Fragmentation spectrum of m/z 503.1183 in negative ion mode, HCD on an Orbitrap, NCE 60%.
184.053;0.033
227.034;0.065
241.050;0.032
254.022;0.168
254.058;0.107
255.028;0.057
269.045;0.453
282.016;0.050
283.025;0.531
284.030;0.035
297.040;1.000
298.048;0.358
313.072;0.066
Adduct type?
[M-H]-
Give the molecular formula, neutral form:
C24H24O12
Rings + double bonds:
13
Chemotaxonomic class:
Phenylpropanoids and polyketides / Flavonoids
Structural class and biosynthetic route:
Shikimates and Phenylpropanoids > Flavonoids
So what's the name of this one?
Comanthosid A
Structure, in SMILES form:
COC(=O)C1OC(Oc2cc3oc(-c4ccc(OC)cc4)cc(=O)c3c(O)c2OC)C(O)C(O)C1O
Where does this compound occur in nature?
Comanthosphace japonica
